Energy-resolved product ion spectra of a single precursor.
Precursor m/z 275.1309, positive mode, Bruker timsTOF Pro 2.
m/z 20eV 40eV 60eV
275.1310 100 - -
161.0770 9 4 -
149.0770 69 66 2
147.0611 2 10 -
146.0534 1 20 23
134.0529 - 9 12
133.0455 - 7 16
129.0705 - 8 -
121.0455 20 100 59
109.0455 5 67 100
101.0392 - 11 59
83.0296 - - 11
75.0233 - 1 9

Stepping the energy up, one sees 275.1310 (C14H16FN4O+) lose its lead to 109.0455 (C7H6F+).
Adduct: [M+H]+
Fragments: 149.0770 C10H10F+; 146.0534 C10H7F+; 134.0529 C9H7F+; 133.0455 C9H6F+; 121.0455 C8H6F+; 109.0455 C7H6F+
Formula: C14H15FN4O
Smiles: O=C(Cn1ccnn1)NCC1(c2ccc(F)cc2)CC1
